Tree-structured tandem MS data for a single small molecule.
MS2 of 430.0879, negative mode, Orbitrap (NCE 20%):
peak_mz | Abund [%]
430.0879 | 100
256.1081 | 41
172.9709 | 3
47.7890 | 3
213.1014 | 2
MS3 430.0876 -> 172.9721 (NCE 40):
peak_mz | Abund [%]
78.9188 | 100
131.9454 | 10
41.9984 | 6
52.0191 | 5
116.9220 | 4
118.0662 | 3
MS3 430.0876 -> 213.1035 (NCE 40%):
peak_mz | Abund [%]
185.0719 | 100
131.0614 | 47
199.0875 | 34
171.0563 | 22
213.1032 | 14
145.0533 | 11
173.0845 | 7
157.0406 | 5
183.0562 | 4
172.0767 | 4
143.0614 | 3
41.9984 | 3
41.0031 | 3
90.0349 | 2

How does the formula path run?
C19H21BrN5O2- -(C14H15N3O2)-> C5H6BrN2-
C19H21BrN5O2- -(C6H8BrN3O)-> C13H13N2O-
What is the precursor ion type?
[M-H]-
Molecular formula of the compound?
C19H22BrN5O2
Substance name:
N-(3-{N-[(4-bromo-1,3-dimethyl-1H-pyrazol-5-yl)carbonyl]ethanehydrazonoyl}phenyl)cyclobutanecarboxamide
Tentative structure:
CC(=NNC(=O)c1c(Br)c(C)nn1C)c1cccc(NC(=O)C2CCC2)c1
